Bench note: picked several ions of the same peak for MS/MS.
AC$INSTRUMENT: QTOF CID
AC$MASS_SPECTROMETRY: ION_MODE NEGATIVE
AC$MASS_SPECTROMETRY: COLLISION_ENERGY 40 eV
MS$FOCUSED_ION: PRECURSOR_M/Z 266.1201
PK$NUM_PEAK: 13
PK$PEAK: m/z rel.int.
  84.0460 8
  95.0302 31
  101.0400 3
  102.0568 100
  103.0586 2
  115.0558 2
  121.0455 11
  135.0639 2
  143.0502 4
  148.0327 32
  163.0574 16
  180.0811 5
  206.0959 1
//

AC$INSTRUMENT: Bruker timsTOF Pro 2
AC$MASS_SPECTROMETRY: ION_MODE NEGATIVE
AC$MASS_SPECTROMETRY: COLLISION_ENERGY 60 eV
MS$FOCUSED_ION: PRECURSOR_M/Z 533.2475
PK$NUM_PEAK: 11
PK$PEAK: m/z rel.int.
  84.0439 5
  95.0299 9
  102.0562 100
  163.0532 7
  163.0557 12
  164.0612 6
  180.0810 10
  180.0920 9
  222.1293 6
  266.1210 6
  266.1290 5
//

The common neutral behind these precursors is 267.1274 from 266.1201 as [M-H]-; 267.1274 from 533.2475 as [2M-H]-.
- Determine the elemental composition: C14H18FNO3
- Major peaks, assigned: from the [M-H]- precursor, 163.0574 C10H8FO-, 148.0327 C9H5FO-, 121.0455 C8H6F-, 102.0568 C4H8NO2-, 95.0302 C6H4F-
- Deduced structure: CC(CC(=O)NCCCC(=O)O)c1ccc(F)cc1
